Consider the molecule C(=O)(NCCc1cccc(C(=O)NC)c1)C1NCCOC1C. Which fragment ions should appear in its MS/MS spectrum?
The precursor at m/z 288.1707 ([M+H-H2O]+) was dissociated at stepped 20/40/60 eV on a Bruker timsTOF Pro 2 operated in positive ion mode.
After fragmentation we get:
121.065=100.0; 288.171=52.0; 91.055=29.5; 77.039=8.7; 78.047=7.5; 106.042=3.6
